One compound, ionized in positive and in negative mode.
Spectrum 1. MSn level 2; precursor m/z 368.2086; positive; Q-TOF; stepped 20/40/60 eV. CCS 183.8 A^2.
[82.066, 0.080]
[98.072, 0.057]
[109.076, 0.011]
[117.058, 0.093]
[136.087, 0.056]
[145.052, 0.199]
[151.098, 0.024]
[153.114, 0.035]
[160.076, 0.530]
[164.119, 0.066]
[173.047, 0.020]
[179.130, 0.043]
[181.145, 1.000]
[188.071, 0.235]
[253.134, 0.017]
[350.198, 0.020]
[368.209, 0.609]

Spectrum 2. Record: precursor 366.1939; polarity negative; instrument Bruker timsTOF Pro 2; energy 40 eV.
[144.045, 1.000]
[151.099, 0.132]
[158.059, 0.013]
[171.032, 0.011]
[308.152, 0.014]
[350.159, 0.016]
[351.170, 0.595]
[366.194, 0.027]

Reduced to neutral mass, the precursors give 367.2013 from 368.2086 as [M+H]+, 367.2012 from 366.1939 as [M-H]-.
1. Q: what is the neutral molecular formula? C20H25N5O2
2. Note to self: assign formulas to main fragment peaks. from the [M+H]+ precursor, 188.071 C11H10NO2+; 181.145 C9H17N4+; 160.076 C10H10NO+; 117.058 C8H7N+; 82.066 C5H8N+
3. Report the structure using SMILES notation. C(=O)(Cc1c[nH]c2ccc(OC)cc12)N1CCC(c2nncn2CC)CC1
